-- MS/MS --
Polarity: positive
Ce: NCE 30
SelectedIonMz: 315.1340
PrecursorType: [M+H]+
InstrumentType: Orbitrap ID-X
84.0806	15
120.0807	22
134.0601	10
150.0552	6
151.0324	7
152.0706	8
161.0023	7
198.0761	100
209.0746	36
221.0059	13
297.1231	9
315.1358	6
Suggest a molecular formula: C17H18N2O4. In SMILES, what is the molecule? O=C(Nc1ccc2c(c1)COC2)c1coc(C2CCOCC2)n1.
